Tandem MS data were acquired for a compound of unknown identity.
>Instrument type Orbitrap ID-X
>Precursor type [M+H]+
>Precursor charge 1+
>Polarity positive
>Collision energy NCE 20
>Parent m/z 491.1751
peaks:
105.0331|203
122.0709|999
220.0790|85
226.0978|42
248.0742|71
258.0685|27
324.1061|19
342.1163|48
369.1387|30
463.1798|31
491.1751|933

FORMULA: C26H26N4O4S
NAME: Bentiamine
SMILES: CC(=C(CCOC(=O)c1ccccc1)SC(=O)c1ccccc1)N(C=O)Cc1cnc(C)nc1N
